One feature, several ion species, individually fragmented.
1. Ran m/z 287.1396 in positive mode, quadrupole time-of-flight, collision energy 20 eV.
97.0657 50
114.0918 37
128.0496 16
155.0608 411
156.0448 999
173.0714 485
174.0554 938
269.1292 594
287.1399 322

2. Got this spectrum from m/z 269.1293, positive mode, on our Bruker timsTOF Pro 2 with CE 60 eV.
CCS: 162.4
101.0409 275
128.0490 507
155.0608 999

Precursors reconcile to 286.1323 from 287.1396 as [M+H]+, 286.1326 from 269.1293 as [M+H-H2O]+.
{"formula": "C16H18N2O3", "fragments": "from the [M+H-H2O]+ precursor, 155.0608 C10H7N2+; 128.0490 C9H6N+", "smiles": "O=C(NC1(CO)CCOCC1)c1cccc2cccnc12"}
